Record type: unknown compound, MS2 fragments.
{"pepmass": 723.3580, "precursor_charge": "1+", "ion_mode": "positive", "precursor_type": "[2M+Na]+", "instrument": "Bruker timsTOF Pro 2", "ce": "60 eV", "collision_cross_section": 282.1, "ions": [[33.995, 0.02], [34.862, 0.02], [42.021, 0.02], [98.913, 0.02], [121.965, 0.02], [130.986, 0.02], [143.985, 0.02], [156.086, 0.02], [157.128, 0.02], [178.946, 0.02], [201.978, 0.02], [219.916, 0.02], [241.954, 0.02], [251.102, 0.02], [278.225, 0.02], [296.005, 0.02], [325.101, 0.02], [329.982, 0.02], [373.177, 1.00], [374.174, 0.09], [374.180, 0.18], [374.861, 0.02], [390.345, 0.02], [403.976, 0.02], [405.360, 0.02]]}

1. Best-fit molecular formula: C19H22N6O
2. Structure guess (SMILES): C(#N)c1ccc2c(c1)nc(NC(=O)c1cc(C)n(C(C)CC)n1)n2CC
